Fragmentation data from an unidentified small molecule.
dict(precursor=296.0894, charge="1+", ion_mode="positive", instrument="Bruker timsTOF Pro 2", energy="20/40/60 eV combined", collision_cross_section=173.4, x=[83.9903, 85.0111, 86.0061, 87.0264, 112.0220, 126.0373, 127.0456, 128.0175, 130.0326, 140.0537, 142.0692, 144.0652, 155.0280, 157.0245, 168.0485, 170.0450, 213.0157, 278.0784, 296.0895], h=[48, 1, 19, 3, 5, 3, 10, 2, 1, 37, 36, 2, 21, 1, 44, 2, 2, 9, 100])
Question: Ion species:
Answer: [M+H]+
Question: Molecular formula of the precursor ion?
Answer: C13H18N3OS2+
Question: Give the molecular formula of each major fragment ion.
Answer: 278.0784 C13H16N3S2+; 168.0485 C8H10NOS+; 155.0280 C6H7N2OS+; 142.0692 C7H12NS+; 140.0537 C7H10NS+; 127.0456 C6H9NS+; 86.0061 C3H4NS+; 83.9903 C3H2NS+
Question: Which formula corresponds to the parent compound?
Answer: C13H17N3OS2
Question: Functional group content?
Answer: amide, thiazole
Question: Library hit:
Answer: 2-tert-butyl-N-(4,5-dimethyl-1,3-thiazol-2-yl)-1,3-thiazole-5-carboxamide
Question: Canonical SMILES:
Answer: Cc1nc(NC(=O)c2cnc(C(C)(C)C)s2)sc1C
